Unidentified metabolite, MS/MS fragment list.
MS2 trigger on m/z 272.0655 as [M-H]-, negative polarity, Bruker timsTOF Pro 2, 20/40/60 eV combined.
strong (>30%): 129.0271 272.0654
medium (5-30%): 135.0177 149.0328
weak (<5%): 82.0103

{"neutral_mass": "273.0725", "precursor_ion": "C11H9F3N3O2-", "fragments": "149.0328 C5H4F3N2-, 135.0177 C4H2F3N2-, 129.0271 C5H3F2N2-", "formula": "C11H10F3N3O2", "rdbe": "7", "groups": "amide; furan; pyrazole; trifluoromethyl", "smiles": "O=C(Cn1ccc(C(F)(F)F)n1)NCc1ccco1"}
